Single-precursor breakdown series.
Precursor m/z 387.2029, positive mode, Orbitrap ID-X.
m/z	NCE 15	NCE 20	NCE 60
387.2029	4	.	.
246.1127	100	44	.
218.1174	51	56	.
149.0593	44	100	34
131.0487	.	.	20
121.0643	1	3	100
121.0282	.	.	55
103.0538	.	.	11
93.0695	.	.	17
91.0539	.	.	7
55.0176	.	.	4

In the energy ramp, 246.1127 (C14H16NO3+) starts as the base peak and 121.0643 (C8H9O+) ends as it.
Q: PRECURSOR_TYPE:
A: [M+H]+
Q: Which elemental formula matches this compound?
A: C20H26N4O4
Q: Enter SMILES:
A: CCOc1ccccc1C(=O)N1CCCC1C(=O)Nc1cnn(CCOC)c1
